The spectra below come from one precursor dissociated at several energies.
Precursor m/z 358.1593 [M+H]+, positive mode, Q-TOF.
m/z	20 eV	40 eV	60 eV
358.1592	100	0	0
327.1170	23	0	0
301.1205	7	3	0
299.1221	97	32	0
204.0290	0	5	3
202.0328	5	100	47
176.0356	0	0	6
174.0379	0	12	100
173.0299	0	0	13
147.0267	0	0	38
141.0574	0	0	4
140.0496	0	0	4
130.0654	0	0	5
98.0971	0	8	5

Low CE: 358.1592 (C19H24N3O2S+) most intense. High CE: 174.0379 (C10H8NS+) most intense.
Which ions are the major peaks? 327.1170 C18H19N2O2S+, 299.1221 C17H19N2OS+, 202.0328 C11H8NOS+, 174.0379 C10H8NS+, 173.0299 C10H7NS+
Formula: C19H23N3O2S
Annotation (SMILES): CNC(=O)C1(NC(=O)c2ccc(-c3cccs3)nc2C)CCCCC1
